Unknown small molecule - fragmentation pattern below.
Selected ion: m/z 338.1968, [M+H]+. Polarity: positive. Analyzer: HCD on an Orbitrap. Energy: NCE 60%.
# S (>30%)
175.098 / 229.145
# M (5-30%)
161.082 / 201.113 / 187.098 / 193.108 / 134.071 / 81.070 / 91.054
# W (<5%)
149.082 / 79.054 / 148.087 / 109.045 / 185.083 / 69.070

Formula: C19H23N5O
Smiles: Cc1cccc(OCC2CCCN(c3nc4cccnc4n3C)C2)n1
